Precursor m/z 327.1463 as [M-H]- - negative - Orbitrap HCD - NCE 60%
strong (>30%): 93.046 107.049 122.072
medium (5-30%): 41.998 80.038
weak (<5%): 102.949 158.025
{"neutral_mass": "328.1535", "formula": "C17H20N4O3", "fragments": "158.025 C9H4NO2-; 122.072 C6H8N3-; 107.049 C5H5N3-; 93.046 C5H5N2-; 80.038 C4H4N2-; 41.998 CNO-", "diagnostic_ions": "41.998 = cyanate", "groups": "ester; urea; benzene ring; imidazole", "smiles": "CCOC(=O)Cc1ccc(NC(=O)N2CCc3nc[nH]c3C2)cc1", "name": "ETHYL 2-[4-({1H,4H,5H,6H,7H-IMIDAZO[4,5-C]PYRIDINE-5-CARBONYL}AMINO)PHENYL]ACETATE"}
